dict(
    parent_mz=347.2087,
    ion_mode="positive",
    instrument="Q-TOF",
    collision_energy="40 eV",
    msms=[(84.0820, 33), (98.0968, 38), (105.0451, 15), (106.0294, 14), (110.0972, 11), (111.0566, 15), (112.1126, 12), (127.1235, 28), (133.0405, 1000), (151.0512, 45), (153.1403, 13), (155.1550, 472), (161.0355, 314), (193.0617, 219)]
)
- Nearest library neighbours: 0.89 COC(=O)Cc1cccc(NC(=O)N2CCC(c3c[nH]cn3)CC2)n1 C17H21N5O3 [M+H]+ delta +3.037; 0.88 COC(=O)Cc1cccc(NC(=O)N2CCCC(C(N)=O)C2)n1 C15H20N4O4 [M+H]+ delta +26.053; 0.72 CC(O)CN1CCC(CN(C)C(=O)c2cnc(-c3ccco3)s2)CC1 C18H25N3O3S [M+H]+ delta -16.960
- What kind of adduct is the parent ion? [M+H]+
- Formula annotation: C18H26N4O3
- Major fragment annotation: 161.0355 C8H5N2O2+, 155.1550 C9H19N2+, 133.0405 C7H5N2O+
- Index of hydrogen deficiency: 8
- Which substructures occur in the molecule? ester, methoxy, tertiary amine, urea, pyridine, pyrrolidine
- In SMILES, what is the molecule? CCN1CCC2CCC(C1)N2C(=O)Nc1cccc(CC(=O)OC)n1
